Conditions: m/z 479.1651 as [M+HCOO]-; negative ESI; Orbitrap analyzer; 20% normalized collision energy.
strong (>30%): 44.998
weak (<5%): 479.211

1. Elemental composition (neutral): C22H27FN2O4S
2. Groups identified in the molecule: amide; alcohol; sulfonamide; benzene ring; piperidine; aryl fluoride
3. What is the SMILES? CCN(C)C(=O)c1cccc(S(=O)(=O)N2CCC(O)(Cc3ccccc3F)CC2)c1
4. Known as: N-ethyl-3-({4-[(2-fluorophenyl)methyl]-4-hydroxypiperidin-1-yl}sulfonyl)-N-methylbenzamide
